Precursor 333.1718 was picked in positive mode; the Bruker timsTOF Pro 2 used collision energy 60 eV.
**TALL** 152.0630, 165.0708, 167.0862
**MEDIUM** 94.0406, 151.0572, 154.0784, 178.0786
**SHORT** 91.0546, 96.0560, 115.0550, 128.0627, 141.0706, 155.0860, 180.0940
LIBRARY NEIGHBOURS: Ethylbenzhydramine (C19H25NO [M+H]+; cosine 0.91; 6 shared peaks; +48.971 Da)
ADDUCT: [M+H]+
CANDIDATE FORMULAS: C9H25FN6O4S (+1.0 ppm), C8H23F2N8O2P (-1.3 ppm), C20H20N4O (+2.4 ppm), C19H24O5 (+6.5 ppm), C12H27ClF2N4S (+9.7 ppm); 42 CHNOPSFCl formulas within 10 ppm
FORMULA: C20H20N4O
GROUPS: amide, benzene ring
SMILES: CC(Cc1ccc(-c2ccccc2)cc1)NC(=O)c1nccnc1N
